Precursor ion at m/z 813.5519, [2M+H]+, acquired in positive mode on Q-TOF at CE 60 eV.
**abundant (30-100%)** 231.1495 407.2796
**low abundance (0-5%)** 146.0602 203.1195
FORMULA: C25H34N4O
GROUPS: amide, tertiary amine, aniline nitrogen, benzene ring, piperazine
NAME: 4-methyl-2-phenyl-1-{4-[4-(propan-2-yl)piperazin-1-yl]benzoyl}piperazine
SMILES: CC(C)N1CCN(c2ccc(C(=O)N3CCN(C)CC3c3ccccc3)cc2)CC1
